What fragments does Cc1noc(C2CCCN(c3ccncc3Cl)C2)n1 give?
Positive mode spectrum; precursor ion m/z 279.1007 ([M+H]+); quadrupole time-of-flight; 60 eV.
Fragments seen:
141.022:100 C6H6ClN2+;
113.004:95;
114.011:40 C5H5ClN+;
167.038:22 C8H8ClN2+;
78.035:21 C5H4N+;
127.019:21;
83.025:20 C3H3N2O+;
131.062:20;
161.108:17 C10H13N2+;
129.022:17 C5H6ClN2+;
128.014:16;
111.996:16 C5H3ClN+
CCS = 159.4
